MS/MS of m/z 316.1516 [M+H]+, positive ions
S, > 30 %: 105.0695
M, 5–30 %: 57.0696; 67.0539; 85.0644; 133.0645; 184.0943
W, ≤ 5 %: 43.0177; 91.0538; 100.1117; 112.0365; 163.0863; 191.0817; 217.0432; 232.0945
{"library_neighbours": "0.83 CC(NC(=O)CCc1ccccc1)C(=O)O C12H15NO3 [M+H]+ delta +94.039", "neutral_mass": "315.1446", "formula": "C16H20F3NO2", "precursor_ion": "C16H21F3NO2+", "fragments": "184.0943 C7H13F3NO+; 105.0695 C8H9+; 85.0644 C5H9O+", "rdbe": "6", "smiles": "O=C(CCc1ccccc1)N(CC(F)(F)F)C1CCOCC1", "instrument": "Orbitrap ID-X", "collision_energy": "NCE 30%"}
